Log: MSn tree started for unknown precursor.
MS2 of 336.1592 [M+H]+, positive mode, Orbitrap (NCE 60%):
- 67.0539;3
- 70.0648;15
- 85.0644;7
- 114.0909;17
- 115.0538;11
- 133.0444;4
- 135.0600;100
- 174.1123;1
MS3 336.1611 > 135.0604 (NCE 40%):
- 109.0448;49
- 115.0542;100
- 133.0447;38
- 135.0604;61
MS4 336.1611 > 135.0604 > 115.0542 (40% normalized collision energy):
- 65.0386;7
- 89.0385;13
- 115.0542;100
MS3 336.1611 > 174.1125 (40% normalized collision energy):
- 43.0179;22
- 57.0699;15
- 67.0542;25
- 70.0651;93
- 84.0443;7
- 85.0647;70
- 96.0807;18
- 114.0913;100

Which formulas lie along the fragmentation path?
C18H23FNO4+ -(C9H15NO4)-> C9H8F+ -(FH)-> C9H7+
C18H23FNO4+ -(C10H7FO)-> C8H16NO3+
What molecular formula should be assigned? C18H22FNO4. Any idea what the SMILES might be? O=C(O)CCN(CC1CCCO1)C(=O)C1CCc2cc(F)ccc21. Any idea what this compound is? 3-[1-(5-fluoro-2,3-dihydro-1H-inden-1-yl)-N-[(oxolan-2-yl)methyl]formamido]propanoic acid.
